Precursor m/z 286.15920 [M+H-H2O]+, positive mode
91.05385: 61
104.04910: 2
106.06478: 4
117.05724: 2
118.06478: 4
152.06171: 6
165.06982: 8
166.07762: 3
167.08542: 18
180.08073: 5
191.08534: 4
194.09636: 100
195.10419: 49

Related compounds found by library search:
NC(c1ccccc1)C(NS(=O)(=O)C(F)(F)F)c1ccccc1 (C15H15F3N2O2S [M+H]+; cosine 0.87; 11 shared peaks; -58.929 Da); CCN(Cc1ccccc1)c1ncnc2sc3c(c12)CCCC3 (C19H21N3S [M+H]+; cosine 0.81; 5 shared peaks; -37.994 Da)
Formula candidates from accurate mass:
C21H21NO (+0.6 ppm), C13H22F5NO (+1.1 ppm), C16H21F4N (+4.9 ppm); 10 CHNOPSFCl formulas within 5 ppm
Formula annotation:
C21H21NO
Write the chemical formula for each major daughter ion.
195.10419 C14H13N+; 194.09636 C14H12N+; 91.05385 C7H7+
rdbe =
12
Structure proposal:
NC(Cc1ccccc1)C(O)(c1ccccc1)c1ccccc1
Instrument:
Orbitrap ID-X
Collision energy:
NCE 60
